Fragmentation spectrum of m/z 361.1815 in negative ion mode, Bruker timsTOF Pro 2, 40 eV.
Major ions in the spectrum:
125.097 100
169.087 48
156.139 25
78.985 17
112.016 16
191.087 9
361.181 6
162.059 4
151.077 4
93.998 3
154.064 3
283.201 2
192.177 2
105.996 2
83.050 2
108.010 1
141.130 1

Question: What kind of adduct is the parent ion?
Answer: [M-H]-
Question: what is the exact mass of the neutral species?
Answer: 362.1875
Question: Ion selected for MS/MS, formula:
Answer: C16H29N2O5S-
Question: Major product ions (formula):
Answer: 169.087 C9H13O3-, 156.139 C9H18NO-, 125.097 C8H13O-, 112.016 C5H4O3-, 78.985 CH3O2S-
Question: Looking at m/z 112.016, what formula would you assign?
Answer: C5H4O3-
Question: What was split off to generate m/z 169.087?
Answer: C7H16N2O2S
Question: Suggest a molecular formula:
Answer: C16H30N2O5S
Question: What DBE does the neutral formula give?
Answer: 3
Question: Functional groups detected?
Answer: carboxylic acid, amide, sulfonamide, piperidine
Question: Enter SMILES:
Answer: CC(C)CC(C)(CC(=O)O)C(=O)N(C)C1CCN(S(C)(=O)=O)CC1
